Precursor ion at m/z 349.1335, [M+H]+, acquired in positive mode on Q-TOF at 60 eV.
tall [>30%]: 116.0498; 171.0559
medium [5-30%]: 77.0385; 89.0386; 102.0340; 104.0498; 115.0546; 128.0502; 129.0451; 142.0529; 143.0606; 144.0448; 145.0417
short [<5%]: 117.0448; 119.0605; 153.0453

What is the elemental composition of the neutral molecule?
C16H20N4O3S
Please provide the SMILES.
CS(=O)(=O)NC1CCN(C(=O)c2cnn(-c3ccccc3)c2)CC1
